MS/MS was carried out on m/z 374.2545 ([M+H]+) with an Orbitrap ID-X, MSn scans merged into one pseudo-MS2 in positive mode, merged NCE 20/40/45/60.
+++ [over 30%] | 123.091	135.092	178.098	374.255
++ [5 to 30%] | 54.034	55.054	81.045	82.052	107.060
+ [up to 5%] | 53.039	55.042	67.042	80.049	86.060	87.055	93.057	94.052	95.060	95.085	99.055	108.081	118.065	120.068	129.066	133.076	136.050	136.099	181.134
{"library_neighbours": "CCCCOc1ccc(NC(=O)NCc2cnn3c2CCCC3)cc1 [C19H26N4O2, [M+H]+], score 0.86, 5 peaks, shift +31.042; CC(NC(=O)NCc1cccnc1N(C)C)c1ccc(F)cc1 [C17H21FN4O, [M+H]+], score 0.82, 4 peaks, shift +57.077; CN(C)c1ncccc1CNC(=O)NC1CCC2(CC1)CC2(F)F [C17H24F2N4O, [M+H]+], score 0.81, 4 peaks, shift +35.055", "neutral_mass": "373.2478", "candidate_formulas": "C20H31N5O2 (-1.5 ppm), C11H33FN9O2P (-1.8 ppm), C15H31F4N5O (+2.0 ppm), C19H35NO6 (+2.1 ppm); 10 CHNOPSFCl formulas within 5 ppm", "formula": "C20H31N5O2", "fragments": "178.098 C9H12N3O+, 135.092 C8H11N2+, 123.091 C7H11N2+, 81.045 C4H5N2+, 55.054 C4H7+", "smiles": "CC(=O)N1CCN(C(=O)NCc2cnc3n2CCCC3)CC12CCCCC2"}
